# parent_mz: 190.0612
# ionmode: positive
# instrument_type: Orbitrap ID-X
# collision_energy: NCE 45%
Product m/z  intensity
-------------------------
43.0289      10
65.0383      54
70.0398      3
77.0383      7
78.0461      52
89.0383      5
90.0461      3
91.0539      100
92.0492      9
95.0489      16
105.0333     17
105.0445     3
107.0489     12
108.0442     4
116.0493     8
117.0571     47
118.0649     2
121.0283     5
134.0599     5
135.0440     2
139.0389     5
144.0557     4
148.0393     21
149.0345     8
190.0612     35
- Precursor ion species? [M+H]+
- Top-ranked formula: C9H7N3O2
- What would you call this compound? 4-(1H-1,2,3-triazol-1-yl)benzoic acid
- Molecular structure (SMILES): O=C(O)c1ccc(-n2ccnn2)cc1
